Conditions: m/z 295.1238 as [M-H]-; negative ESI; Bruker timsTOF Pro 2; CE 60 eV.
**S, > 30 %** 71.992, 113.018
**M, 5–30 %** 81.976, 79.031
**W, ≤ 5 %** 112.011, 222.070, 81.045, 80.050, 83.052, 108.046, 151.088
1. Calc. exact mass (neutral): 296.1307
2. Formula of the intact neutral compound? C13H20N4O2S
3. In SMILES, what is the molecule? Cc1cc(NC(=O)C2CCN(C(=O)N(C)C)CC2)sn1
